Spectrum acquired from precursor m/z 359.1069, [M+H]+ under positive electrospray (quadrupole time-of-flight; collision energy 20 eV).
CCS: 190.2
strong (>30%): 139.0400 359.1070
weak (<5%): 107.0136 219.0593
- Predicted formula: C18H18N2O4S
- Main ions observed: 219.0593 C11H11N2OS+; 139.0400 C7H7O3+
- Proposed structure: COC(=O)c1coc(Cn2cnc3sc4c(c3c2=O)CCC(C)C4)c1
